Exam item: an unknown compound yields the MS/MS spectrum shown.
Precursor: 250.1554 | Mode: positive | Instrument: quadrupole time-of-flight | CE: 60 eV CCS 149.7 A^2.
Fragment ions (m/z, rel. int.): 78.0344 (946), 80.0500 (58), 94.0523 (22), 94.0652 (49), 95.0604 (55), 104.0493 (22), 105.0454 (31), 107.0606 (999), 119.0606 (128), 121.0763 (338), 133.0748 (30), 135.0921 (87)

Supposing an [M+H]+ ion, M works out to 250.1554 - 1.0073 = 249.1481 Da.
Formula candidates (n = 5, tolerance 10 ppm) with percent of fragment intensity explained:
C13H19N3O2 +1.6 ppm, 98%
C10H20FN3O3 -3.0 ppm, 0%
C8H20ClN7 +5.0 ppm, 0%
Formula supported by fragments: C13H19N3O2, +1.6 ppm, RDBE 6.
Annotated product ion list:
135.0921 C8H11N2+, loss of C5H9NO2
121.0763 C7H9N2+, loss of C6H11NO2
119.0606 C7H7N2+, loss of C6H13NO2
107.0606 C6H7N2+, loss of C7H13NO2
78.0344 C5H4N+, loss of C8H16N2O2
Matched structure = 2-hydroxy-1-[4-(pyridin-2-yl)-1,4-diazepan-1-yl]propan-1-one, C13H19N3O2, CC(O)C(=O)N1CCCN(c2ccccn2)CC1
